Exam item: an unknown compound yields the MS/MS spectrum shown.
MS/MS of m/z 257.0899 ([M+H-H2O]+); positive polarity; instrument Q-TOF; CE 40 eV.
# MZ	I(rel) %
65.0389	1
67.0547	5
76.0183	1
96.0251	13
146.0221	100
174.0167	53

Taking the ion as [M+H-H2O]+, the neutral mass is 257.0899 + 17.0033 = 274.0932 Da.
Formula: C12H13F3N2O2, +1.0 ppm, RDBE 6 (one of 29 candidates at 10 ppm).
Given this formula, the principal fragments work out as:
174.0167 C7H3F3NO+, loss of C5H9N
146.0221 C6H3F3N+, loss of C6H9NO
67.0547 C5H7+, loss of C7H5F3N2O
Structural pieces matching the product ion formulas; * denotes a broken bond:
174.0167 *C(=O)c1cccnc1C(F)(F)F
146.0221 *c1cccnc1C(F)(F)F
67.0547 *CC(*)C1CC1
Correct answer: O=C(NCC(O)C1CC1)c1cccnc1C(F)(F)F with formula C12H13F3N2O2
